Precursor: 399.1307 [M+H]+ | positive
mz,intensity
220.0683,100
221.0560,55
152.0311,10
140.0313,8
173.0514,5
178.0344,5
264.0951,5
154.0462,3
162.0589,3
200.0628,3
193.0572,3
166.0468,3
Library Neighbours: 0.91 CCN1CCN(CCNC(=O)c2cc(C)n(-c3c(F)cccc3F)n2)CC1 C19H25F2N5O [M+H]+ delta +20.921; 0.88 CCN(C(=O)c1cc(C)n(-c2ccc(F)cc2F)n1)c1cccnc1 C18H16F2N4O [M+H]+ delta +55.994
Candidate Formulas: C10H26ClF2N6O2PS (+0.5 ppm), C10H20F2N10OS2 (+0.8 ppm), C17H20F2N4O3S (+2.5 ppm), C17H20F6N2S (-4.3 ppm), C20H22F3O3P (-6.1 ppm); 174 CHNOPSFCl formulas within 10 ppm
Formula: C17H20F2N4O3S
Precursor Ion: C17H21F2N4O3S+
Fragments: 264.0951 C13H12F2N3O+; 220.0683 C11H8F2N3+; 173.0514 C10H6FN2+; 162.0589 C6H12NO2S+
Smiles: Cc1cc(C(=O)NCCN2CCS(=O)(=O)CC2)nn1-c1c(F)cccc1F
Instrument: Bruker timsTOF Pro 2
Collision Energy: 60 eV
Ccs: 197.4
